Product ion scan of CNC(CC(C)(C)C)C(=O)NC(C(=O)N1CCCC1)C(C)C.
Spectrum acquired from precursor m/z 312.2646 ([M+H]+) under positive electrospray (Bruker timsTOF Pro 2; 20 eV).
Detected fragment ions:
MZ | 114.1280 | 72.0809 | 171.1496 | 241.1916 | 312.2647 | 213.1968
RA | 100.0 | 35.7 | 34.9 | 30.2 | 22.7 | 21.4
CCS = 183.1
